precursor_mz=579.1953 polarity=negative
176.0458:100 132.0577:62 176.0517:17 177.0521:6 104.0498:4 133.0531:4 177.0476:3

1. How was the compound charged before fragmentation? [2M-H]-
2. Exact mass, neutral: 290.1015
3. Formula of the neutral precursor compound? C13H14N4O4
4. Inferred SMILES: Cn1nnc2cc(C(=O)N3CCOCC3C(=O)O)ccc21
5. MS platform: Bruker timsTOF Pro 2
6. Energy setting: 60 eV
7. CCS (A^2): 223.2
